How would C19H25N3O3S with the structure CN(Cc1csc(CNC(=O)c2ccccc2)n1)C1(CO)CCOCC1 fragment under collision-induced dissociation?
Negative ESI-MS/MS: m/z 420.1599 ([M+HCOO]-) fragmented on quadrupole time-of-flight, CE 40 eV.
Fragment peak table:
374.1552:999[C19H24N3O3S-] 241.1013:667[C11H17N2O2S-] 120.0457:118[C7H6NO-] 211.0905:61[C10H15N2OS-] 322.1550:36
Ion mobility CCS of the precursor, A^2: 199.0
